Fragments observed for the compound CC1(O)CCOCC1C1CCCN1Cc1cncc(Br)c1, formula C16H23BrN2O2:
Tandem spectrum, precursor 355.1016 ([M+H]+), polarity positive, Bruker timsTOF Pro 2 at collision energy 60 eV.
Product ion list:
169.9608 (100, C6H5BrN+), 142.9499 (14), 91.0422 (14, C6H5N+), 90.0343 (9, C6H4N+), 239.0180 (5, C10H12BrN2+), 79.0554 (2, C6H7+)
